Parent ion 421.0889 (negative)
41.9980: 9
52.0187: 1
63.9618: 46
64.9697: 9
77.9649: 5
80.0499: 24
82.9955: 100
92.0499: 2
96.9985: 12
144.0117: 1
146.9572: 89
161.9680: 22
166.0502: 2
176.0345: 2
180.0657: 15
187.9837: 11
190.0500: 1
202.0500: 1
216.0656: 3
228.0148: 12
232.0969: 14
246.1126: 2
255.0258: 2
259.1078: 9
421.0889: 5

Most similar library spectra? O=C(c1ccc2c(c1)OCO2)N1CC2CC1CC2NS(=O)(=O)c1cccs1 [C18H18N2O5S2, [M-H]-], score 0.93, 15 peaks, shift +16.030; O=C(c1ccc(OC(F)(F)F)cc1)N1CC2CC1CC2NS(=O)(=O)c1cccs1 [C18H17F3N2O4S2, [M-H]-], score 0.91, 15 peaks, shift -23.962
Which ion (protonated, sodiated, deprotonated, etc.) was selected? [M-H]-
Which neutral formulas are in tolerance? C14H14F4N6O5 (0.0 ppm), C27H15FO4 (+1.8 ppm), C19H22N2O5S2 (-2.0 ppm), C14H25F2O8PS (-3.3 ppm), C30H14O3 (+4.5 ppm); 130 CHNOPSFCl formulas within 5 ppm
Deduce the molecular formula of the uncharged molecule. C19H22N2O5S2
Formula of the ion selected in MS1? C19H21N2O5S2-
Interpreted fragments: 161.9680 C4H4NO2S2-; 146.9572 C4H3O2S2-; 82.9955 C4H3S-; 80.0499 C5H6N-; 63.9618 O2S-
Top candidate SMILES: COc1cc(OC)cc(C(=O)N2CC3CC2CC3NS(=O)(=O)c2cccs2)c1
Which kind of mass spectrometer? Orbitrap ID-X
Which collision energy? 60% (normalized)
